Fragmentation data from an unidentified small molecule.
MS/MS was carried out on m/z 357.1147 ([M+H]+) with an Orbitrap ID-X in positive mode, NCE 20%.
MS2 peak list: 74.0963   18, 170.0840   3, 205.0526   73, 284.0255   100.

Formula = C15H21ClN4O2S
Smiles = CCN(CC)S(=O)(=O)NC(c1ccc(Cl)cc1)c1nccn1C
